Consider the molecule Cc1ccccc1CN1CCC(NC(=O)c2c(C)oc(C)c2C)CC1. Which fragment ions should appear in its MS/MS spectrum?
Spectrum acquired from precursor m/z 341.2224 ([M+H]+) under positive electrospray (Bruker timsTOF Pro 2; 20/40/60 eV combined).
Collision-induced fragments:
341.224 94 C21H29N2O2+
215.144 3
188.144 6 C13H18N+
137.060 70 C8H9O2+
127.087 4 C6H11N2O+
109.065 4 C7H9O+
105.070 100 C8H9+
103.055 8 C8H7+
95.050 5 C6H7O+
82.065 3 C5H8N+
79.055 10 C6H7+
77.039 11 C6H5+
67.055 3 C5H7+
CCS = 185.4
